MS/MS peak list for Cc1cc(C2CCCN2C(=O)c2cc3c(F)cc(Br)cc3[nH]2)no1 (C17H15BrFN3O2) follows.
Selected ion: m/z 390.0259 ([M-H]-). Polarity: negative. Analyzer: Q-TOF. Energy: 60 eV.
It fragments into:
s (> 30 %) at m/z 78.9181 82.0293 210.9432 211.9505.
m (5–30 %) at m/z 227.0614 306.9891.
w (≤ 5 %) at m/z 132.0260 253.9620.
Collision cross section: 182.9
